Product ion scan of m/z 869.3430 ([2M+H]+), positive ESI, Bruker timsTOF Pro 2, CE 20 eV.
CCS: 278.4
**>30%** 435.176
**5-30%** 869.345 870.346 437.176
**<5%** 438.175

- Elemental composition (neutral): C22H27FN2O4S
